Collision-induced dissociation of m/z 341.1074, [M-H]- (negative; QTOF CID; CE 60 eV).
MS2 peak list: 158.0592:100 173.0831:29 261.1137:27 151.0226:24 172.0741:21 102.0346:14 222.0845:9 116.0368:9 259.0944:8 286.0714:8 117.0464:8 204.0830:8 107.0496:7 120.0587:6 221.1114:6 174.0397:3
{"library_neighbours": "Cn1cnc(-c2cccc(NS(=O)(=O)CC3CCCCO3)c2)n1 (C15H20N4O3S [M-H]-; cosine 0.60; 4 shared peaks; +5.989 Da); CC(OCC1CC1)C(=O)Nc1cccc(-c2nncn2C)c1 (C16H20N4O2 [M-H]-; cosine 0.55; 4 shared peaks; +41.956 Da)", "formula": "C17H18N4O2S", "smiles": "Cc1ccc(C)c(S(=O)(=O)Nc2cccc(-c3ncn(C)n3)c2)c1"}
